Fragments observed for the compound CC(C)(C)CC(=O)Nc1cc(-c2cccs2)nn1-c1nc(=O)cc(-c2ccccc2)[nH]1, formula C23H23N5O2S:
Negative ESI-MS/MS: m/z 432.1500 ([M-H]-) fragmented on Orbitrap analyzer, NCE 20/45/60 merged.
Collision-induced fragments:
mz,intensity,formula
187.0503,100,
432.1499,89,C23H22N5O2S-
334.0757,68,C17H12N5OS-
186.0661,38,
244.0901,24,
164.0279,17,
279.0584,15,
144.0447,12,
